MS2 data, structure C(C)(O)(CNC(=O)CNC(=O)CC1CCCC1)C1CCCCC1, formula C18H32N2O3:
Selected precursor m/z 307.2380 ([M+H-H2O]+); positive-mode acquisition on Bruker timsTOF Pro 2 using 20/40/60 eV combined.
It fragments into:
Masse 81.071, Int. 42 / Masse 83.086, Int. 36 / Masse 111.081, Int. 32 / Masse 123.118, Int. 38 / Masse 140.144, Int. 96 / Masse 168.103, Int. 100 / Masse 197.166, Int. 53 / Masse 307.238, Int. 52
CCS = 184.1
